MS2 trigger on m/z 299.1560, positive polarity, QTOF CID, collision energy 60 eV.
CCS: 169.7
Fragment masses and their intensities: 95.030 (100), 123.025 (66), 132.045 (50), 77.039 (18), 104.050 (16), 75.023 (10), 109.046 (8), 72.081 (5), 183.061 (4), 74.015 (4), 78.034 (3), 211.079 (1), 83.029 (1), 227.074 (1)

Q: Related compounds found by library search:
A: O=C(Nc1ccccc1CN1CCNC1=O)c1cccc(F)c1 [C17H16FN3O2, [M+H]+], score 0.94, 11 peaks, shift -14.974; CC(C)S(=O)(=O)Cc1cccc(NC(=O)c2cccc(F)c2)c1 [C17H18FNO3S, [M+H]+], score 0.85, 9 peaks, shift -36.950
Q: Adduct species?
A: [M+H]+
Q: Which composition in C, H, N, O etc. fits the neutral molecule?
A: C18H19FN2O
Q: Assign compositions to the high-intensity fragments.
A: 132.045 C8H6NO+; 123.025 C7H4FO+; 95.030 C6H4F+
Q: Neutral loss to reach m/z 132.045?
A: C10H14FN
Q: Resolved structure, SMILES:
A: O=C(Nc1ccccc1CN1CCCC1)c1cccc(F)c1
